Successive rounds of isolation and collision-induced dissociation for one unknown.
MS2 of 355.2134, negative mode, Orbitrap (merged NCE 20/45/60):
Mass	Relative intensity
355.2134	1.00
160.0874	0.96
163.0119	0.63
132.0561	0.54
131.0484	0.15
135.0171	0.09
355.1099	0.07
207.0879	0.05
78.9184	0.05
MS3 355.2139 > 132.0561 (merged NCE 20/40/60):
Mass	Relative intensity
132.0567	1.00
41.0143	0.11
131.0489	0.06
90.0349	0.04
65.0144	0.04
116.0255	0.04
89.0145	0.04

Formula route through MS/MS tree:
C20H27N4O2- -(C13H21NO2)-> C7H6N3-
Which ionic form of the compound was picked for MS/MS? [M-H]-
What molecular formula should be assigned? C20H28N4O2
Structure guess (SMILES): n1(CC)ncc2cc(C(=O)NC3CCC4(CCOCC4)CC3)c(C)nc21
